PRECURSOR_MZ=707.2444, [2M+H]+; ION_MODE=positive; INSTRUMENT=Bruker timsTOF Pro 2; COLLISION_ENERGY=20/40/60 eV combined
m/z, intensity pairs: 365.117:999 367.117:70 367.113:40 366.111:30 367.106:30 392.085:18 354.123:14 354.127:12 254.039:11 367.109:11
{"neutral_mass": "353.1176", "formula": "C19H16FN3O3", "precursor_ion": "C38H33F2N6O6+", "groups": "amide, phenol, benzene ring, pyrimidine, aryl fluoride", "smiles": "CCc1cc(=O)[nH]c(-c2cccc(NC(=O)c3ccc(O)cc3F)c2)n1", "name": "N-[3-(4-ethyl-6-oxo-1,6-dihydropyrimidin-2-yl)phenyl]-2-fluoro-4-hydroxybenzamide"}
